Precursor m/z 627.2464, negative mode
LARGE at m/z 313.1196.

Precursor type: [2M-H]-
Give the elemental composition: C17H18N2O4
Which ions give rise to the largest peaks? 313.1196 C17H17N2O4-
Instrument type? Bruker timsTOF Pro 2
Collision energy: 20 eV
Collision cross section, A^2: 245.6
